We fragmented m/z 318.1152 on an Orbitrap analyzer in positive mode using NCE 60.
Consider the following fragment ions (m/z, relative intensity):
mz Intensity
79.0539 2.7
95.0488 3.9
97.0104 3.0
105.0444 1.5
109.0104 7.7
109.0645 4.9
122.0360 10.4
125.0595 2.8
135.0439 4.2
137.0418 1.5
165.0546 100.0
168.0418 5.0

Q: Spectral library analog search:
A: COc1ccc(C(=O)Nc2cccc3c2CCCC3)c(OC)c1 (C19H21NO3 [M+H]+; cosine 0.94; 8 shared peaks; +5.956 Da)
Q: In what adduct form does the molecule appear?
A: [M+H]+
Q: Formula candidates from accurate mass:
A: C14H17F2NO5 (+1.4 ppm), C17H19NO3S (-2.0 ppm), C8H18F2N5O4P (+4.7 ppm); 25 CHNOPSFCl formulas within 5 ppm
Q: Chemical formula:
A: C17H19NO3S
Q: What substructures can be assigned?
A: amide; methoxy; benzene ring; thiophene
Q: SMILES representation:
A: COc1ccc(C(=O)NCC2(c3ccsc3)CC2)c(OC)c1
